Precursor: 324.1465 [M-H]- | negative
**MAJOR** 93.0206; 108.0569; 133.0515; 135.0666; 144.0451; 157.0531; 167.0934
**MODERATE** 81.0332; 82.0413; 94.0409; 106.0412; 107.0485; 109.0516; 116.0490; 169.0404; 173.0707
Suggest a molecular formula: C17H19N5O2. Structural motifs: methoxy, tertiary amine, benzene ring, pyridine, pyrrolidine. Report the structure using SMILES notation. COC1CC(c2ncn[nH]2)N(Cc2cc3ccccc3[nH]c2=O)C1. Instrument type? Bruker timsTOF Pro 2. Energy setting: 60 eV. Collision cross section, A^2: 177.7.
